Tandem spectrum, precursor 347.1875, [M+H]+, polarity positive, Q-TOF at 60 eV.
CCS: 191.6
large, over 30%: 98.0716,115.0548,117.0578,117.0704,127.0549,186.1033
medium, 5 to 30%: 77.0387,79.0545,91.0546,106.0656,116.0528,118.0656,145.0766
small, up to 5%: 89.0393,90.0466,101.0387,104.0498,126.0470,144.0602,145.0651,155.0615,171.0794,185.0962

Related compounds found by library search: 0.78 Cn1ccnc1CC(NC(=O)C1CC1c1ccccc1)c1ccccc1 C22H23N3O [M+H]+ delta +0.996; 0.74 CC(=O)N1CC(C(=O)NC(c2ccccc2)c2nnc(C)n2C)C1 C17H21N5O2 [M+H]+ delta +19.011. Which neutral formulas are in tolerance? C19H27N2O2P (-2.3 ppm), C21H22N4O (+2.5 ppm), C13H26N6O3S (+4.4 ppm), C11H28F2N6S2 (+5.0 ppm), C10H24F2N6O5 (+7.5 ppm); 43 CHNOPSFCl formulas within 10 ppm. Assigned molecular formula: C21H22N4O. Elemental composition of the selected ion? C21H23N4O+. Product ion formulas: 127.0549 C10H7+; 117.0578 C8H7N+; 98.0716 C4H8N3+. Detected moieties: amide; benzene ring. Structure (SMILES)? Cc1nnc(C(NC(=O)C2CC2c2ccccc2)c2ccccc2)n1C.
